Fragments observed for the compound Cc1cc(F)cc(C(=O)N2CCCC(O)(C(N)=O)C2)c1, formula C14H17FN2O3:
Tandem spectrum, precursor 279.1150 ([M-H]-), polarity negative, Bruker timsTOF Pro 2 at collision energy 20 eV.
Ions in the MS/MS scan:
> 30 % at m/z 234.093 [C13H13FNO2-] 279.115 [C14H16FN2O3-] 216.083 [C13H11FNO-].
≤ 5 % at m/z 166.068 [C9H9FNO-] 243.097 243.089 [C14H13NO3-].
Collision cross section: 163.5
